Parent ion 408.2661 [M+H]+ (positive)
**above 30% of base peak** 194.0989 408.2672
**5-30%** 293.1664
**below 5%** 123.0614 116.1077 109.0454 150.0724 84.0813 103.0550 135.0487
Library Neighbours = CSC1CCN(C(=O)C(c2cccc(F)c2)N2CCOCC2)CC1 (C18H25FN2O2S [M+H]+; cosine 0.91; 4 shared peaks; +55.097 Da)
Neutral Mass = 407.2584
Candidate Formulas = C22H34FN3O3 (+1.0 ppm), C18H33N9S (+2.1 ppm), C15H31F2N9O2 (+4.8 ppm), C20H31F2N7 (-5.1 ppm), C23H32F3N3 (+9.8 ppm); 39 CHNOPSFCl formulas within 10 ppm
Formula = C22H34FN3O3
Fragments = 293.1664 C16H22FN2O2+; 194.0989 C11H13FNO+
Groups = amide; methoxy; tertiary amine; benzene ring; piperidine; morpholine; aryl fluoride
Smiles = COC1CCN(C(C)(C)CNC(=O)C(c2cccc(F)c2)N2CCOCC2)CC1
Name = 2-(3-fluorophenyl)-N-[2-(4-methoxypiperidin-1-yl)-2-methylpropyl]-2-(morpholin-4-yl)acetamide
Instrument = Bruker timsTOF Pro 2
Collision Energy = stepped 20/40/60 eV
Ccs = 200.3
